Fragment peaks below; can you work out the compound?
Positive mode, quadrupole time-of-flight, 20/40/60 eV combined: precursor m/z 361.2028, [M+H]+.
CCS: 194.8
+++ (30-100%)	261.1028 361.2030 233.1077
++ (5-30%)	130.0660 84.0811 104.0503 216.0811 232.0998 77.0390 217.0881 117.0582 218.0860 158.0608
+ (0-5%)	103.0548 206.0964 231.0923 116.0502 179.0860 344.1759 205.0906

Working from [M+H]+: M = 361.2028 - 1.0073 = 360.1955 Da.
A 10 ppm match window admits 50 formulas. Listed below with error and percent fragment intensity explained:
C22H24N4O +1.4 ppm, 100%
C12H22F2N10O +2.5 ppm, 91%
C14H28N6O3S +3.2 ppm, 89%
C15H21FN10 +5.7 ppm, 100%
The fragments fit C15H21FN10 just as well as C22H24N4O, but the true formula is C22H24N4O (+1.4 ppm, RDBE 13).
Top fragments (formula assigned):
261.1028 C17H13N2O+, loss of C5H12N2
233.1077 C16H13N2+, loss of C6H12N2O
232.0998 C16H12N2+, loss of C6H13N2O
217.0881 C16H11N+, loss of C6H14N3O
216.0811 C16H10N+, loss of C6H15N3O
84.0811 C5H10N+, loss of C17H15N3O; tetrahydropyridinium (piperidine type)
77.0390 C6H5+, loss of C16H20N4O; phenyl
The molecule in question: 3-(2-methylphenyl)-1-phenyl-N-[(3S)-piperidin-3-yl]-1H-pyrazole-4-carboxamide (C22H24N4O), SMILES Cc1ccccc1-c1nn(-c2ccccc2)cc1C(=O)NC1CCCNC1.
